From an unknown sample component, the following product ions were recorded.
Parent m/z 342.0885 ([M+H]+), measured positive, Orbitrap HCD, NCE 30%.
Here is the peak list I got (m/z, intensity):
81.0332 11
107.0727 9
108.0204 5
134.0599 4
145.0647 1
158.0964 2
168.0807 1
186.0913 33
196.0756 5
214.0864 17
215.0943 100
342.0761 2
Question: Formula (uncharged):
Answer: C19H16ClNO3
Question: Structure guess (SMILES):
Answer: CN(C(=O)c1ccc(COc2ccccc2Cl)o1)c1ccccc1
Question: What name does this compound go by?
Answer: 5-((2-Chlorophenoxy)methyl)-N-methyl-N-phenylfuran-2-carboxamide
